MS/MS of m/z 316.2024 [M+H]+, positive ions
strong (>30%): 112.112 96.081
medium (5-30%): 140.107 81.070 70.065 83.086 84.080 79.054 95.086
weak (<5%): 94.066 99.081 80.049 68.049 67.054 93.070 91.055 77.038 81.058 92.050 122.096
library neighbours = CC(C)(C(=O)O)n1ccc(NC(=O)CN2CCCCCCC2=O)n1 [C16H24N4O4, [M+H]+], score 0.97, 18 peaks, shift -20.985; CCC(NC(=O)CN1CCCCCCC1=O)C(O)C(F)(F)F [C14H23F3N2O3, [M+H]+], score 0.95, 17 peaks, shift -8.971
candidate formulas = C9H27FN7O2P (+1.1 ppm), C18H25N3O2 (+1.4 ppm), C16H30NO3P (-3.8 ppm), C13H26ClN7 (+4.1 ppm), C13H25F4N3O (+5.5 ppm); 18 CHNOPSFCl formulas within 10 ppm
formula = C18H25N3O2
fragments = 140.107 C8H14NO+; 112.112 C7H14N+; 96.081 C6H10N+; 84.080 C5H10N+; 83.086 C6H11+; 81.070 C6H9+; 79.054 C6H7+; 70.065 C4H8N+
smiles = O=C1CCCCCCN1CC(=O)N(Cc1cccnc1)C1CC1
name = N-cyclopropyl-2-(2-oxoazocan-1-yl)-N-[(pyridin-3-yl)methyl]acetamide
instrument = Bruker timsTOF Pro 2
collision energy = 60 eV
ccs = 176.6
